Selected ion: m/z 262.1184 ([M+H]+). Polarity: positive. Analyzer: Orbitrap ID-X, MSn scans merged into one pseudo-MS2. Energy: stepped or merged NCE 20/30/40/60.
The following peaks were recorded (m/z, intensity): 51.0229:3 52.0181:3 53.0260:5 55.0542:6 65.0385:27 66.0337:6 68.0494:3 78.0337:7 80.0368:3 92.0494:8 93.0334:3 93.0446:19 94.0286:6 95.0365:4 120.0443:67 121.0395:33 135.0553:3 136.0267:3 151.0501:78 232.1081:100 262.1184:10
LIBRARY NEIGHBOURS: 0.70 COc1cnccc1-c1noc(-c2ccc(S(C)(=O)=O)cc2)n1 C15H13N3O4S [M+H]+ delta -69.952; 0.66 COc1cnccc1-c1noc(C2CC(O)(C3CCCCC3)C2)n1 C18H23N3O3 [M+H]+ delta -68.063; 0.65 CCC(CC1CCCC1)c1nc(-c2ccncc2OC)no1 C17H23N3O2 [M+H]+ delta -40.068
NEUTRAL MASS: 261.1113
FORMULA: C13H15N3O3
FRAGMENTS: 232.1081 C12H14N3O2+, 151.0501 C7H7N2O2+, 121.0395 C6H5N2O+, 120.0443 C7H6NO+, 93.0446 C5H5N2+, 92.0494 C6H6N+, 78.0337 C5H4N+, 65.0385 C5H5+
NAME: 4-[5-(3-ethyloxetan-3-yl)-1,2,4-oxadiazol-3-yl]-3-methoxypyridine
SMILES: CCC1(c2nc(-c3ccncc3OC)no2)COC1
